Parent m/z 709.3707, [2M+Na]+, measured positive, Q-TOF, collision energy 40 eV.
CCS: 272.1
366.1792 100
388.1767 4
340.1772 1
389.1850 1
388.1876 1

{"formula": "C19H25N3O3", "fragments": "366.1792 C19H25N3NaO3+"}
